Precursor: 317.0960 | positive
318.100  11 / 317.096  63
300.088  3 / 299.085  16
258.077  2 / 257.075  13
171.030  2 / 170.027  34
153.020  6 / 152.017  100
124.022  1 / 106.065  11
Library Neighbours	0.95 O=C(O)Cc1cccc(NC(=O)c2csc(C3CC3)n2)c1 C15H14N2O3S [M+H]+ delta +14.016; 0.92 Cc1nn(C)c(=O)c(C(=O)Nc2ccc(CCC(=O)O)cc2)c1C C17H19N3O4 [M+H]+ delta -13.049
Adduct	[M+H]+
Neutral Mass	316.0882
Formula	C16H16N2O3S
Precursor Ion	C16H17N2O3S+
Fragments	299.085 C16H15N2O2S+, 257.075 C14H13N2OS+, 152.017 C7H6NOS+
Smiles	O=C(O)CCc1ccc(NC(=O)c2csc(C3CC3)n2)cc1
Instrument	Bruker timsTOF Pro 2
Collision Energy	20 eV
Ccs	170.1
